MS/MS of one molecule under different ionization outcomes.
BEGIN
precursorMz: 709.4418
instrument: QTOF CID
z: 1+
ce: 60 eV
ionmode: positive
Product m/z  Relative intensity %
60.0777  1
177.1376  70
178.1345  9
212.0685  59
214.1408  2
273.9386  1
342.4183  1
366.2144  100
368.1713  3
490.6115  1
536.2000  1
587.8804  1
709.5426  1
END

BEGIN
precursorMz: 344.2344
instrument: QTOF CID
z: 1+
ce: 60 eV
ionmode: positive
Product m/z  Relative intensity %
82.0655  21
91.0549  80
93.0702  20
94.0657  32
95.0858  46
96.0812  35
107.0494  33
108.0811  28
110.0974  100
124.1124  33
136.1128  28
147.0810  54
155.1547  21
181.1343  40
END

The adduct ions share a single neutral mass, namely 343.2263 from 709.4418 as [2M+Na]+; 343.2271 from 344.2344 as [M+H]+.
Question: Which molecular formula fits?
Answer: C20H29N3O2
Question: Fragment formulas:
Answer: from the [M+H]+ precursor, 181.1343 C10H17N2O+; 147.0810 C10H11O+; 110.0974 C7H12N+; 95.0858 C7H11+; 91.0549 C7H7+
Question: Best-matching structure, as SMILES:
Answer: CN1CCC2C(CCCN2C(=O)NCC2CCOc3ccccc32)C1
Question: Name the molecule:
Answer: N-[(3,4-dihydro-2H-1-benzopyran-4-yl)methyl]-6-methyl-decahydro-1,6-naphthyridine-1-carboxamide
